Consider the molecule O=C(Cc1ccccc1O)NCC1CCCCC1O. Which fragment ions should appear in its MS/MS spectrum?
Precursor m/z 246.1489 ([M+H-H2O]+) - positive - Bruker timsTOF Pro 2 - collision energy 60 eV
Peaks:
abundant (> 30 %): 77.0386 [C6H5+]; 79.0543 [C6H7+]; 107.0495 [C7H7O+] | less abundant (5–30 %): 67.0543 [C5H7+]; 93.0697 [C7H9+]; 95.0857 [C7H11+]
